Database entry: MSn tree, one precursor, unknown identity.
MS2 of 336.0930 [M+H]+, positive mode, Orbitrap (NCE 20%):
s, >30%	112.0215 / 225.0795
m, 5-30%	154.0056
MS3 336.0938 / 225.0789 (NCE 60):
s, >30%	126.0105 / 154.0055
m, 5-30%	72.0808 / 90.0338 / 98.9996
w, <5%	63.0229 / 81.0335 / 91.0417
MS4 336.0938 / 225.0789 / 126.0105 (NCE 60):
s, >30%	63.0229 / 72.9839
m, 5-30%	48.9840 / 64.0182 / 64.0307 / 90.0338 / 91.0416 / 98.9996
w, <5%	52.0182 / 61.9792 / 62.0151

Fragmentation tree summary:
C16H19ClN3OS+, minus C5H5NS gives C11H14ClN2O+, minus C5H9NO gives C6H5ClN+
What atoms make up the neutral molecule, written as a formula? C16H18ClN3OS
Top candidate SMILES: Cc1ncc(CNc2ccc(Cl)cc2C(=O)N2CCCC2)s1
